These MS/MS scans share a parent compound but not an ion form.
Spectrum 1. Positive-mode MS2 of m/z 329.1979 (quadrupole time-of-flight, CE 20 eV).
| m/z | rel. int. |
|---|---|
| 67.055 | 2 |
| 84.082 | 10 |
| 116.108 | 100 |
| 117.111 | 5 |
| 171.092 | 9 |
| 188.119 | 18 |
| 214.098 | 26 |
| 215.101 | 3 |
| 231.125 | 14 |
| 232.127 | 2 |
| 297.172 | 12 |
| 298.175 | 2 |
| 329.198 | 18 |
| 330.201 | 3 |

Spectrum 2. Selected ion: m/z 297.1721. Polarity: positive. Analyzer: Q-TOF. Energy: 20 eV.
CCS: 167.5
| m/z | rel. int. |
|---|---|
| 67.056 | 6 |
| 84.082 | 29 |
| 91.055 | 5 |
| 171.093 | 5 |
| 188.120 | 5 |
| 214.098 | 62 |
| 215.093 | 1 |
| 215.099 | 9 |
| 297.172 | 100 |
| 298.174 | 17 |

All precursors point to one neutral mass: 328.1906 from 329.1979 as [M+H]+, 328.1910 from 297.1721 as [M+H-CH3OH]+.
- So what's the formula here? C18H24N4O2
- Annotated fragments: from the [M+H]+ precursor, 297.172 C17H21N4O+, 231.125 C12H15N4O+, 214.098 C12H12N3O+, 188.119 C11H14N3+, 116.108 C6H14NO+
- Top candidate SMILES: COC1CCC(NC(=O)NCCc2ccc(-n3cccn3)cc2)C1
